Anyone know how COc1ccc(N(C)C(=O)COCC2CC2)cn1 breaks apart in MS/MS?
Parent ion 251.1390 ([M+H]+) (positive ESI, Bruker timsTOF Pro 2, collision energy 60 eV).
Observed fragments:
intense [>30%]	137.072 / 95.061 / 124.064 / 122.048 / 121.040 / 123.056 / 107.061 / 105.046
moderate [5-30%]	96.045 / 80.050 / 111.032 / 78.034 / 93.046 / 94.029 / 95.037 / 109.053
Ion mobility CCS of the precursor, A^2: 160.4
